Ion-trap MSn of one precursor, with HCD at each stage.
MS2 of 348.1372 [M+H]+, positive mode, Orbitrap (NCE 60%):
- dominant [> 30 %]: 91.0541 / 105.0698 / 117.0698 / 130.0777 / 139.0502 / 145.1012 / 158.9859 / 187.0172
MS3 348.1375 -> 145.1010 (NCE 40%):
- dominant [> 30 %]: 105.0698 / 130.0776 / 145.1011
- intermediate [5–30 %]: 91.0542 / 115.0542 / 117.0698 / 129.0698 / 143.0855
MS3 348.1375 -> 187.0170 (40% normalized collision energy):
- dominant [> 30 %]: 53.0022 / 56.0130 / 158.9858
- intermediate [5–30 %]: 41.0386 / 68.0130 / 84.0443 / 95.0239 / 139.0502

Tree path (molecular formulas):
C17H22N3O3S+ -(C6H9N3O3S)-> C11H13+
C17H22N3O3S+ -(C11H15N)-> C6H7N2O3S+
Q: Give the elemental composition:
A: C17H21N3O3S
Q: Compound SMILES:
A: c1(C2CCCN2S(=O)(=O)c2cnn3c2OCCC3)cccc(C)c1
